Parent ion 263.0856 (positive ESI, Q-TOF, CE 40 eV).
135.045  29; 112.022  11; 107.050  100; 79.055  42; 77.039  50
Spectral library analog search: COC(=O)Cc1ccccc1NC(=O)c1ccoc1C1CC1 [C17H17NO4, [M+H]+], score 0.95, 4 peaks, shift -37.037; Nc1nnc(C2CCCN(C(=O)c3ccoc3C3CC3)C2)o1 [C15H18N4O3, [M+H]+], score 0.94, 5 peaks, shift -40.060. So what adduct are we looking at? [M+H]+. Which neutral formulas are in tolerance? C13H14N2O2S (+2.8 ppm), C18H11FO (-4.1 ppm), C7H17Cl2FN4O (+7.6 ppm), C15H12F2O2 (-8.4 ppm), C6H14F3N4O2P (-8.9 ppm); 32 CHNOPSFCl formulas within 10 ppm. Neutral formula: C13H14N2O2S. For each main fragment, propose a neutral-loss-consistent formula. 107.050 C7H7O+, 79.055 C6H7+, 77.039 C6H5+. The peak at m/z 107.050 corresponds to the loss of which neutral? C6H8N2OS. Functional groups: amide; furan; thiazole. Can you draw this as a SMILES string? CC(NC(=O)c1ccoc1C1CC1)c1nccs1.
